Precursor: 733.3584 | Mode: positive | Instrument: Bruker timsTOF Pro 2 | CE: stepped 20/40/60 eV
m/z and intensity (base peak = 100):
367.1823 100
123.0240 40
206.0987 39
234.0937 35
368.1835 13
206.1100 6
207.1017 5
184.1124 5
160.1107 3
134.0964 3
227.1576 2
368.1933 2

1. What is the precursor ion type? [2M+H]+
2. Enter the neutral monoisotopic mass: 366.1744
3. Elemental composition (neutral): C22H23FN2O2
4. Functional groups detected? amide; benzene ring; piperidine; aryl fluoride
5. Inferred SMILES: O=C(Nc1ccc2c(c1)CCC2)C1CCN(C(=O)c2ccc(F)cc2)CC1
6. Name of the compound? N-(2,3-dihydro-1H-inden-5-yl)-1-(4-fluorobenzoyl)piperidine-4-carboxamide
